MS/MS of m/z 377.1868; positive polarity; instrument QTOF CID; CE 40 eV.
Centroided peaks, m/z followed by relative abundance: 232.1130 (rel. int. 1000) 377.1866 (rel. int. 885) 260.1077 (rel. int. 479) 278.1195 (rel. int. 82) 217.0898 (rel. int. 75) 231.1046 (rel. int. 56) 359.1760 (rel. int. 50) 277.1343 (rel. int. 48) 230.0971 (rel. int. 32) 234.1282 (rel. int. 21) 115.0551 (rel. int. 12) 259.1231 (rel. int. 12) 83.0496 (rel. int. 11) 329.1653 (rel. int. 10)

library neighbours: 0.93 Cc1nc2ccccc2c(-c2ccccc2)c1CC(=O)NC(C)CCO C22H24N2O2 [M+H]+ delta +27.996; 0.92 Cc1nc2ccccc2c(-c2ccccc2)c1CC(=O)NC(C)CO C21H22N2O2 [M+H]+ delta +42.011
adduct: [M+H]+
formula: C23H24N2O3
smiles: Cc1nc2ccccc2c(-c2ccccc2)c1CC(=O)NC1CCOCC1O
